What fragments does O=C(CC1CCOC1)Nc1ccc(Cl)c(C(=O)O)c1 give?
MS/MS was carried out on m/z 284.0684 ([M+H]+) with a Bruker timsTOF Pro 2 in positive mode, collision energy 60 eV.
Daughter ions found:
mass: 69.034,72.984,78.034,80.014,90.034,93.057,99.000,106.030,107.037,108.984,114.011,114.995,123.996,126.012,134.024,170.001
Rel. Int.: 33.5,23.0,34.9,48.1,11.7,15.7,100.0,65.9,10.2,9.4,34.7,10.9,34.5,22.6,54.4,21.9
ion: C4H5O+,-,C5H4N+,C4H2NO+,C6H4N+,C6H7N+,-,C6H4NO+,C6H5NO+,C6H2Cl+,-,-,C6H3ClN+,C6H5ClN+,C7H4NO2+,C7H5ClNO2+
